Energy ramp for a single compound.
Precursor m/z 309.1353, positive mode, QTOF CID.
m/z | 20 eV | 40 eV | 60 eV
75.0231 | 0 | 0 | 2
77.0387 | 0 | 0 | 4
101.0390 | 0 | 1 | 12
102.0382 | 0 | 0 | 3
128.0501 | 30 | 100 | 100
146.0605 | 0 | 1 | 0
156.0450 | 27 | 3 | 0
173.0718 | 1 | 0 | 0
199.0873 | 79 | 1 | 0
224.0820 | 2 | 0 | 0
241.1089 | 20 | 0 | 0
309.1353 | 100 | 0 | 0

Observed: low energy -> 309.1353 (C17H17N4O2+) base peak; high energy -> 128.0501 (C9H6N+) base peak.
Adduct	[M+H]+
Fragments	241.1089 C13H13N4O+; 199.0873 C12H11N2O+; 156.0450 C10H6NO+; 128.0501 C9H6N+
Formula	C17H16N4O2
Smiles	CN(Cc1noc(C2CC2)n1)C(=O)c1ccc2ccccc2n1
